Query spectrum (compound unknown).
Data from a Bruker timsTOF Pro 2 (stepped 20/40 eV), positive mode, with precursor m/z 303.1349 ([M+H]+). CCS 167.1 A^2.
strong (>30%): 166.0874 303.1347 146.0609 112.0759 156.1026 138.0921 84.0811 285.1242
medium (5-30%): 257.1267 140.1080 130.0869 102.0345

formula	C16H18N2O4
groups	carboxylic acid, amide, nitrile, benzene ring, piperidine
smiles	CC(Oc1cccc(C#N)c1)C(=O)N1CCCC(C(=O)O)C1
